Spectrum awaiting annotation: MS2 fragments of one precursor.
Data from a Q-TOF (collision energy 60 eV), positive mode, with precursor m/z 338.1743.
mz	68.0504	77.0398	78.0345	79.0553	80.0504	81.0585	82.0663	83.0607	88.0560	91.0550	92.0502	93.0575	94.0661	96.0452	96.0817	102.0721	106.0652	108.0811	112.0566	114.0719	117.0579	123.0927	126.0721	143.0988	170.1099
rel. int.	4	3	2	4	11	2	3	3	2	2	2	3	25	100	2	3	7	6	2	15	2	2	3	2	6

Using [M+H]+, the arithmetic 338.1743 - 1.0073 gives 337.1670 Da for M.
At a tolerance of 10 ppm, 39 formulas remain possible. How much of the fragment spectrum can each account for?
C11H21F2N7O3 -1.1 ppm, 100%
C14H20FN7O2 +2.3 ppm, 100%
C12H25FN5O3P -2.6 ppm, 100%
C19H22F3NO +5.0 ppm, 97%
C11H24FN7O2S -7.7 ppm, 100%
Equal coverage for C14H20FN7O2 and C11H21F2N7O3 in the MS/MS; the formula we report is C14H20FN7O2 (+2.3 ppm, RDBE 8).
Explaining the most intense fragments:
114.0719 C6H9FN+, loss of C8H12N6O2
102.0721 C5H9FN+, loss of C9H12N6O2
68.0504 C4H6N+, loss of C10H15FN6O2
Structural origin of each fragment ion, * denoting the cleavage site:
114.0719 *CC1CC(F)CN1C*
Best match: Cc1cc(CN2CC(F)CC2CN(C)C(=O)Cn2cnnn2)on1 [C14H20FN7O2]
